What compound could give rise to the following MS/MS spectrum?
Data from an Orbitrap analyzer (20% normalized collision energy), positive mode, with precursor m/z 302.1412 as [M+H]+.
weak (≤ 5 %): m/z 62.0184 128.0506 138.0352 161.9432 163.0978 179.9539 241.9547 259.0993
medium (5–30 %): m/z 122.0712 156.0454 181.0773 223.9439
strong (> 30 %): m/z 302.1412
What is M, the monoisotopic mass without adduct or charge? 301.1339
Which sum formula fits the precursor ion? C15H17FN5O+
Top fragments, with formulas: 181.0773 C9H10FN2O+, 122.0712 C6H8N3+
Formula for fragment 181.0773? C9H10FN2O+
What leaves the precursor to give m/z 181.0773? C6H7N3
Which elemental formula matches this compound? C15H16FN5O
Total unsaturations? 10
Functional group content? amide, pyridine, piperazine, pyrimidine, aryl fluoride
Structure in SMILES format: Cc1cc(F)cnc1C(=O)N1CCN(c2ncccn2)CC1
